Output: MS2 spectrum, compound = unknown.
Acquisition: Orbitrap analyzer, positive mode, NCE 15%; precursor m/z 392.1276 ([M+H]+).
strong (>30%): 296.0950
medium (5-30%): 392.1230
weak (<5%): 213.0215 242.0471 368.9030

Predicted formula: C18H21N3O5S
Report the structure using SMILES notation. O=S(=O)(c1ccc2c(c1)OCCCO2)N1CCCC(Oc2cnccn2)C1
